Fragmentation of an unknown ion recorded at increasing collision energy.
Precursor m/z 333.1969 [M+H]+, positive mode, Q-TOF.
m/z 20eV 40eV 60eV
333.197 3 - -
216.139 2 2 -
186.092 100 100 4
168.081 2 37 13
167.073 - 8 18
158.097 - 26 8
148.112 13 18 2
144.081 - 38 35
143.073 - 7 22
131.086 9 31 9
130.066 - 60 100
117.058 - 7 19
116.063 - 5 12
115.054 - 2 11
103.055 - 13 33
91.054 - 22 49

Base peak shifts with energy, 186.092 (C12H12NO+) first, then 130.066 (C9H8N+) at the top of the ramp.
FRAGMENTS	186.092 C12H12NO+, 168.081 C12H10N+, 167.073 C12H9N+, 158.097 C11H12N+, 148.112 C10H14N+, 144.081 C10H10N+, 143.073 C10H9N+, 131.086 C10H11+
FORMULA	C22H24N2O
SMILES	O=C(CCCc1c[nH]c2ccccc12)NCC1(c2ccccc2)CC1
